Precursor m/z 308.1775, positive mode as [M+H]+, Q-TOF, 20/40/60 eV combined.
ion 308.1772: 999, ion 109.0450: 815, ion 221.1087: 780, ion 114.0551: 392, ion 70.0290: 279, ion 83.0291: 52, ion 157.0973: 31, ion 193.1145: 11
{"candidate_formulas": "C13H23F2N3O3 (-1.7 ppm), C16H22FN3O2 (+2.0 ppm), C16H25N3OS (-5.2 ppm), C9H19F2N9O (+7.0 ppm); 16 CHNOPSFCl formulas within 10 ppm", "formula": "C16H22FN3O2", "groups": "tertiary amine; urea; benzene ring; piperazine; morpholine; aryl fluoride", "smiles": "O=C(N1CCOCC1)N1CCN(Cc2cccc(F)c2)CC1"}
